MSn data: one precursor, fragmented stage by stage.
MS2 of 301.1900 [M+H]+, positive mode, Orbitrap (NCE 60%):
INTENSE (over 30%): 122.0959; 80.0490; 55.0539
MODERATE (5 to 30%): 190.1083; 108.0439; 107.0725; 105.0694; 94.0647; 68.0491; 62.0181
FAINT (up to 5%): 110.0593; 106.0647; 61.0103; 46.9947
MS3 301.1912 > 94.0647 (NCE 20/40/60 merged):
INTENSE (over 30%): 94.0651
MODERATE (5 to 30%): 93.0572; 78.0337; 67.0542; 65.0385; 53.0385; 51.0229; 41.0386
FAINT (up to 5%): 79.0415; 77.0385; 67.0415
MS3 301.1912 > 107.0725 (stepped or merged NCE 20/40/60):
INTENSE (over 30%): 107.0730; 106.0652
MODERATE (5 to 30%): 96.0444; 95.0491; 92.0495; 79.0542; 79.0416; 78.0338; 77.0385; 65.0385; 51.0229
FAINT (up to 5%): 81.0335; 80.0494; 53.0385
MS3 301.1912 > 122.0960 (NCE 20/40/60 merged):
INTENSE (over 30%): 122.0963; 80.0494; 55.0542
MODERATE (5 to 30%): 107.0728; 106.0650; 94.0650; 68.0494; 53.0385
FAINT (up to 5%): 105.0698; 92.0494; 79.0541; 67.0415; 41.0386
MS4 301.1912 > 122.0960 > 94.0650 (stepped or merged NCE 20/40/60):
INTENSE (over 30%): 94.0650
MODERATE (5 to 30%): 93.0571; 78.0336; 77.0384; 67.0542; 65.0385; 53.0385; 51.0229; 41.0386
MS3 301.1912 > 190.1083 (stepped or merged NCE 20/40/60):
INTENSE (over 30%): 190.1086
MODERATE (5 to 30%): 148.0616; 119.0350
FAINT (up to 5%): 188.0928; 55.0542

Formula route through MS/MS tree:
C18H25N2O2+ -(C12H17NO2)-> C6H8N+
C18H25N2O2+ -(C11H16NO2)-> C7H9N+
C18H25N2O2+ -(C10H13NO2)-> C8H12N+ -(C2H4)-> C6H8N+
Formula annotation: C18H24N2O2. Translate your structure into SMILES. c1cccn1C(C(=O)Nc1ccc(OC(C)C)cc1)C(C)C.
